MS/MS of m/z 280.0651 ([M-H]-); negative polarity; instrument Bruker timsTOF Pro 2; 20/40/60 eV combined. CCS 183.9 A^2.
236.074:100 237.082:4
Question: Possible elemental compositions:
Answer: C13H15NO4S (+0.7 ppm), C13H13ClFN3O (-2.6 ppm), C10H13F2NO6 (+4.6 ppm), C11H12FN5OS (-8.1 ppm); 31 CHNOPSFCl formulas within 10 ppm
Question: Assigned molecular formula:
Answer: C13H15NO4S
Question: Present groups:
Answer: carboxylic acid, amide, pyrrolidine, thiophene
Question: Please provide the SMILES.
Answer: O=C(O)c1ccc(C(=O)N2CCC3(CCOC3)C2)s1
